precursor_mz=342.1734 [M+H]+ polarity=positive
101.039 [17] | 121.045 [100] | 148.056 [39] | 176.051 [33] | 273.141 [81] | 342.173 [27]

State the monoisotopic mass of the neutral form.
341.1652
What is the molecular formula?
C18H20FN5O
Major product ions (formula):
273.141 C16H18FN2O+, 176.051 C10H7FNO+, 148.056 C9H7FN+
Which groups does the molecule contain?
tertiary amine; benzene ring; piperidine; aryl fluoride
Resolved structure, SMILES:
n1(CC2CCCCN2Cc2coc(-c3cccc(F)c3)n2)cncn1
Instrument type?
Bruker timsTOF Pro 2
CE:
stepped 20/40/60 eV
CCS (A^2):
181.6
